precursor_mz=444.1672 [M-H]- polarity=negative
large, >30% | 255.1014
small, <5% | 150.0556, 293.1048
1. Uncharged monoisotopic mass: 445.1750
2. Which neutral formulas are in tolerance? C22H25F2N5OS (-0.7 ppm), C24H23N5O4 (-1.2 ppm), C15H25FN9O4P (-1.4 ppm), C19H38Cl2NO2PS (+1.5 ppm), C17H29F2NO10 (-3.3 ppm); 88 CHNOPSFCl formulas within 5 ppm
3. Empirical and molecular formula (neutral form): C24H23N5O4
4. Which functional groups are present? amide, methoxy, benzene ring, pyrazole
5. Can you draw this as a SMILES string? COc1ccc(-c2nnc(COc3ccc(NC(=O)c4n[nH]c5c4CCCC5)cc3)o2)cc1
6. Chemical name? N-(4-{[5-(4-methoxyphenyl)-1,3,4-oxadiazol-2-yl]methoxy}phenyl)-4,5,6,7-tetrahydro-1H-indazole-3-carboxamide
7. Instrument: Orbitrap ID-X
8. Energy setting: NCE 30%
